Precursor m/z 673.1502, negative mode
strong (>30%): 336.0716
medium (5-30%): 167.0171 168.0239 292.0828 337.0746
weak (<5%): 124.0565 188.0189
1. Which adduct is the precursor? [2M-H]-
2. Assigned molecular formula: C16H16FNO4S
3. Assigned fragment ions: 336.0716 C16H15FNO4S-; 167.0171 C8H7O2S-; 124.0565 C7H7FN-
4. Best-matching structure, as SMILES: c1c(C)ccc(F)c1NS(=O)(=O)c1ccc(CCC(=O)O)cc1
5. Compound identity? 3-{4-[(2-fluoro-5-methylphenyl)sulfamoyl]phenyl}propanoic acid
6. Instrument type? Bruker timsTOF Pro 2
7. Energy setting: stepped 20/40/60 eV
8. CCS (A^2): 234.2
